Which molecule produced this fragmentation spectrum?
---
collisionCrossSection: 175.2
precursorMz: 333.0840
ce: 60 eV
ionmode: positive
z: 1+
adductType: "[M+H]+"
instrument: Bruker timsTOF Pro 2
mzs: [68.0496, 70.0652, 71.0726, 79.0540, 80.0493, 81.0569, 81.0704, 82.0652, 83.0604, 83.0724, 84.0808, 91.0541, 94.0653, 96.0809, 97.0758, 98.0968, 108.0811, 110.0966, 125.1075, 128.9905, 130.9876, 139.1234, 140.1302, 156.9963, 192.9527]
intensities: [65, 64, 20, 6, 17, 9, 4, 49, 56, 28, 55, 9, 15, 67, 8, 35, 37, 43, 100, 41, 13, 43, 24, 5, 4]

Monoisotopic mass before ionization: 332.0762. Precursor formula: C14H19ClFN2O2S+. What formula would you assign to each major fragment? 125.1075 C7H13N2+; 96.0809 C6H10N+; 84.0808 C5H10N+; 70.0652 C4H8N+; 68.0496 C4H6N+. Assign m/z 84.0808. C5H10N+. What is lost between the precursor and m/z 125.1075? C7H6ClFO2S. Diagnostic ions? 84.0808 = tetrahydropyridinium (piperidine type). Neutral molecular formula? C14H18ClFN2O2S. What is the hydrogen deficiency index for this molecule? 6. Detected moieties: tertiary amine, sulfonamide, benzene ring, piperidine, aryl fluoride, aryl chloride. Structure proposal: CN(C1CN2CCC1CC2)S(=O)(=O)c1cc(F)cc(Cl)c1.
